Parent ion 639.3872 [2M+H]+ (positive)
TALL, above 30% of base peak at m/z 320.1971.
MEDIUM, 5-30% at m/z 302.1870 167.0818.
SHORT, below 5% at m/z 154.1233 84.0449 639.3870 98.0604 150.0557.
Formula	C17H25N3O3
Fragments	320.1971 C17H26N3O3+, 302.1870 C17H24N3O2+, 167.0818 C8H11N2O2+, 154.1233 C9H16NO+, 84.0449 C4H6NO+
Smiles	C1(=O)CCC(NC(=O)c2noc3c2CCCC3)C(C(C)(C)C)N1
Instrument	Bruker timsTOF Pro 2
Collision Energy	20/40/60 eV combined
Ccs	240.4
